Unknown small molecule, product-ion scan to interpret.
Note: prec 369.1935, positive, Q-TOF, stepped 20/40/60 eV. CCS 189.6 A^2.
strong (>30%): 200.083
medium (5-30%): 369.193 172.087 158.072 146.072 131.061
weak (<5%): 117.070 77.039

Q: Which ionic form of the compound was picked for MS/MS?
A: [M+H]+
Q: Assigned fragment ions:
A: 200.083 C11H10N3O+; 172.087 C10H10N3+; 158.072 C9H8N3+; 146.072 C8H8N3+
Q: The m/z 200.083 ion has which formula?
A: C11H10N3O+
Q: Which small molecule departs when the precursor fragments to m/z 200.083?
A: C9H15NO2
Q: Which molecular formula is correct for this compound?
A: C20H24N4O3
Q: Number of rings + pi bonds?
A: 11
Q: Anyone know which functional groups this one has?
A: carboxylic acid, amide, benzene ring, pyrrolidine
Q: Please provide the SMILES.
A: O=C(O)C1CC2CCCCC2N1C(=O)CCc1nncn1-c1ccccc1
